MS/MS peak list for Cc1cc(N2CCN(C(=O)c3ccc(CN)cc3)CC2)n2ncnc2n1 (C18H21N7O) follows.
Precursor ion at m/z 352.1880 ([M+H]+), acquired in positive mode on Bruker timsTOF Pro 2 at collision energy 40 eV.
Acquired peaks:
91.055 <22> C7H7+; 105.034 <8> C7H5O+; 106.066 <8> C7H8N+; 118.042 <7> C6H4N3+; 134.061 <80> C8H8NO+; 150.079 <8> C6H8N5+; 176.094 <24> C8H10N5+; 203.105 <15> C9H11N6+; 203.119 <100> C12H15N2O+; 217.120 <56> C10H13N6+; 307.167 <14> C17H19N6+; 335.162 <9> C18H19N6O+
CCS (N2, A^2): 180.4
